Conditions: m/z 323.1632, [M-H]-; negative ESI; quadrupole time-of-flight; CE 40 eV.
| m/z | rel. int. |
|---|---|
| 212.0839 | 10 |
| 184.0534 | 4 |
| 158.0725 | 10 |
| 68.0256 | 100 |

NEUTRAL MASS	324.1699
FORMULA	C17H20N6O
SMILES	CC(C)n1nc(-c2ccccc2)cc1NC(=O)CCn1cncn1
